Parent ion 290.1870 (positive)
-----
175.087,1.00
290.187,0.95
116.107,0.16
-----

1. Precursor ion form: [M+H]+
2. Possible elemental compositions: C9H23N9S (0.0 ppm), C16H23N3O2 (+2.4 ppm), C14H28NO3P (-3.3 ppm), C15H28ClNO2 (-3.9 ppm), C13H27N3O2S (-9.2 ppm); 9 CHNOPSFCl formulas within 10 ppm
3. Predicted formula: C16H23N3O2
4. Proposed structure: CCOC1CCN(C(=O)Nc2cnc3c(c2)CCCC3)C1
5. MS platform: Bruker timsTOF Pro 2
6. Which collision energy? 20 eV
7. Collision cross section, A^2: 177.7
